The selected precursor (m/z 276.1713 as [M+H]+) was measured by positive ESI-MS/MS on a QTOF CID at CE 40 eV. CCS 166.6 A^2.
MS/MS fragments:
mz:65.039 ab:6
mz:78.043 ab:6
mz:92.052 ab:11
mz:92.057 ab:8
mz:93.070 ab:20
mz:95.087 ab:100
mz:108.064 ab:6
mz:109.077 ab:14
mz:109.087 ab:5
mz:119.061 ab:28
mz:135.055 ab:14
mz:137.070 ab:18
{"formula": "C15H21N3O2", "smiles": "O=C(NC(C1CC1)C1CC1)c1c[nH]nc1C1CCOC1"}
